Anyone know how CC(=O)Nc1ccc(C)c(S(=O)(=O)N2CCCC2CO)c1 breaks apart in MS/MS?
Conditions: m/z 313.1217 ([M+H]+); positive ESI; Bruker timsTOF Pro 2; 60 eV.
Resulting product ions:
70.065:19 77.039:50 78.034:3 79.054:42 80.050:4 82.065:5 84.081:8 89.039:2 91.054:2 93.057:2 100.076:3 106.066:100 107.050:4 108.080:2 120.082:3 148.077:3
CCS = 162.8
